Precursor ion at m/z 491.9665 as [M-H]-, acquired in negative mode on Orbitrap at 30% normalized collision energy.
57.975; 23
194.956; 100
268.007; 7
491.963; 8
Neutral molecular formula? C22H12BrN3O4S. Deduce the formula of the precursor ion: C22H11BrN3O4S-. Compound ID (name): Bioymifi. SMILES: N=C1SC(=Cc2ccc(-c3ccc4c(c3)C(=O)NC4=O)o2)C(=O)N1c1ccc(Br)cc1.
